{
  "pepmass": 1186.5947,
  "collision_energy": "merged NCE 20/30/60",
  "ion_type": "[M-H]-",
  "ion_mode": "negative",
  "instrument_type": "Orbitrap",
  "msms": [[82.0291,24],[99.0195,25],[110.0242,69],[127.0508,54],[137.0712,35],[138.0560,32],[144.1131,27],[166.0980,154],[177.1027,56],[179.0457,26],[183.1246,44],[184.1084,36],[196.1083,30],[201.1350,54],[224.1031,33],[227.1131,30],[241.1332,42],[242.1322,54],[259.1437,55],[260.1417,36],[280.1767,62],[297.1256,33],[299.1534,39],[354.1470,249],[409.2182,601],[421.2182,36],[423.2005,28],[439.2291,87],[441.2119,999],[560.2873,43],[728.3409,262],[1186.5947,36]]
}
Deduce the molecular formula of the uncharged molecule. C54H85N13O15S. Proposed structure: CCC(C)C(NC(=O)C(Cc1ccccc1)NC(=O)C(C)NC(=O)C(CC(=O)O)NC(=O)C(CCCCN)NC(=O)C(CO)NC(=O)C1CCCN1C(=O)C1CCC(=O)N1)C(=O)NCC(=O)NC(CC(C)C)C(=O)NC(CCSC)C(N)=O. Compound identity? Eledoisin.
